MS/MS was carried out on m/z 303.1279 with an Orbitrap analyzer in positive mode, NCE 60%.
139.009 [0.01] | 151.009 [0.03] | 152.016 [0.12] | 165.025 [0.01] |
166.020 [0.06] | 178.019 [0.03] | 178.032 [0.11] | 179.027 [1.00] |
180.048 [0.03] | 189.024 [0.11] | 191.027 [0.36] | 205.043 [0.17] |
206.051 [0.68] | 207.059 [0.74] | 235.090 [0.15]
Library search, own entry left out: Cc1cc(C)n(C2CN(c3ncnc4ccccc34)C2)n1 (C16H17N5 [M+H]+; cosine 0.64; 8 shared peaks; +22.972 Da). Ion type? [M+H]+. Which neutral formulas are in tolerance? C15H18N4OS (+1.6 ppm), C11H23FO6S (+2.3 ppm), C10H13F3N8 (-3.0 ppm), C13H23N2O2PS (-3.8 ppm); 19 CHNOPSFCl formulas within 5 ppm. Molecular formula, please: C15H18N4OS. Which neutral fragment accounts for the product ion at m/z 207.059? C5H8N2. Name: N-(3-(1H-imidazol-1-yl)propyl)-4-ethoxybenzo[d]thiazol-2-amine. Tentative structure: CCOc1cccc2sc(NCCCn3ccnc3)nc12.
